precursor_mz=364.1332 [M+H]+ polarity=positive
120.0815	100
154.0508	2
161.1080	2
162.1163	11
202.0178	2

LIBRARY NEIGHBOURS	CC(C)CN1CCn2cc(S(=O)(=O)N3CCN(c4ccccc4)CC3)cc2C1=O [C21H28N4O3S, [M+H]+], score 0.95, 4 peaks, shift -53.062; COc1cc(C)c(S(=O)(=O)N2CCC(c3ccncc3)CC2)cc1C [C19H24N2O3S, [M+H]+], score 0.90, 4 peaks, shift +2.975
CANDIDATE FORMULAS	C17H21N3O4S (+1.8 ppm), C15H23F2N3OS2 (+2.4 ppm), C20H17F4NO (+3.6 ppm), C17H21F4NOS (-5.7 ppm), C17H22ClN5S (-6.9 ppm); 93 CHNOPSFCl formulas within 10 ppm
FORMULA	C17H21N3O4S
FRAGMENTS	162.1163 C10H14N2+; 120.0815 C8H10N+
SMILES	CCn1cc(S(=O)(=O)N2CCN(c3ccccc3)CC2)cc1C(=O)O
INSTRUMENT	Bruker timsTOF Pro 2
COLLISION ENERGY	40 eV
CCS	186.2
